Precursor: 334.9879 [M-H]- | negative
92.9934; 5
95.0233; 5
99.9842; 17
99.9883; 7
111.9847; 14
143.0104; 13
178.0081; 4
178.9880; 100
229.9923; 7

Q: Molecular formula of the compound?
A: C12H8ClF3N2O2S
Q: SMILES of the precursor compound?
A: O=C(NCc1csc(=O)[nH]1)c1ccc(Cl)cc1C(F)(F)F
Q: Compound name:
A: 4-chloro-N-[(2-oxo-2,3-dihydro-1,3-thiazol-4-yl)methyl]-2-(trifluoromethyl)benzamide
Q: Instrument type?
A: Bruker timsTOF Pro 2
Q: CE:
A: 60 eV
Q: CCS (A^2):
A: 169.8
